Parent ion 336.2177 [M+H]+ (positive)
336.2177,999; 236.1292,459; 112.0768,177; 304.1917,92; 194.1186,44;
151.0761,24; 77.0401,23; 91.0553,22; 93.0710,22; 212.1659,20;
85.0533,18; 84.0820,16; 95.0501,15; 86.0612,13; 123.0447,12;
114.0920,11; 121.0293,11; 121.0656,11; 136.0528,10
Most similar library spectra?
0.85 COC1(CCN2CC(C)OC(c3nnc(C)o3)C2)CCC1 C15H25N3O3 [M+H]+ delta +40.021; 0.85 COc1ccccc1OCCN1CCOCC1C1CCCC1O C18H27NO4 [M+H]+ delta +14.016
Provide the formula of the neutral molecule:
C19H29NO4
Peak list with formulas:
304.1917 C18H26NO3+; 236.1292 C13H18NO3+; 194.1186 C11H16NO2+; 112.0768 C6H10NO+
Top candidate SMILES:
COc1ccccc1OCCN1CCOCC1C1CCCC1OC
Chemical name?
3-(2-methoxycyclopentyl)-4-[2-(2-methoxyphenoxy)ethyl]morpholine
Instrument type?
Bruker timsTOF Pro 2
Energy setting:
stepped 20/40/60 eV
CCS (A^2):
176.1
